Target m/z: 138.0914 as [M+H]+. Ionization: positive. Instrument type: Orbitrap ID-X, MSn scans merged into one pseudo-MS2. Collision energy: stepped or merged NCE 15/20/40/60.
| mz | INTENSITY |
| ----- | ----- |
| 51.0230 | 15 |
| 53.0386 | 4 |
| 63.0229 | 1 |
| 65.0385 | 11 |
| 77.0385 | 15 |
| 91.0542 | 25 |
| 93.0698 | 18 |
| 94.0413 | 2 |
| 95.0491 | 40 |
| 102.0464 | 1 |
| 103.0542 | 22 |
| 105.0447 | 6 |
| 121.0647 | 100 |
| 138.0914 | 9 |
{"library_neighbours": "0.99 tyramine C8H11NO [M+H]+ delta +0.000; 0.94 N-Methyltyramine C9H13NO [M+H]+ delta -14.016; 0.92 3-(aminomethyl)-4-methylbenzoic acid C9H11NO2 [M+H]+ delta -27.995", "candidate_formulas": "C8H11NO (+0.4 ppm)", "formula": "C8H11NO", "precursor_ion": "C8H12NO+", "diagnostic_ions": "91.0542 = benzyl/tropylium, 77.0385 = phenyl", "smiles": "c1cc(O)cc(CCN)c1", "name": "m-Tyramine"}
